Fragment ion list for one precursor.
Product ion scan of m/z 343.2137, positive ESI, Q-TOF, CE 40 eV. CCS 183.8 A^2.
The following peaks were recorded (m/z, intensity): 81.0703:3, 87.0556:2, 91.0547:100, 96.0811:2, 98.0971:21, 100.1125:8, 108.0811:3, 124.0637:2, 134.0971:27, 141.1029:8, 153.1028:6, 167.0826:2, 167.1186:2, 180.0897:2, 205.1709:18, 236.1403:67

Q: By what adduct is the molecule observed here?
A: [M+H]+
Q: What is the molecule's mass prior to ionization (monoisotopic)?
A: 342.2056
Q: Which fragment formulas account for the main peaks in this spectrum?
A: 236.1403 C12H18N3O2+; 134.0971 C9H12N+; 91.0547 C7H7+
Q: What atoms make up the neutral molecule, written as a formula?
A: C19H26N4O2
Q: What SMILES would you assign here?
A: C(=O)(Nc1c(C)noc1C)N1CCN(Cc2ccccc2)C(C)(C)C1
Q: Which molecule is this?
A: 4-benzyl-N-(3,5-dimethyl-1,2-oxazol-4-yl)-3,3-dimethylpiperazine-1-carboxamide
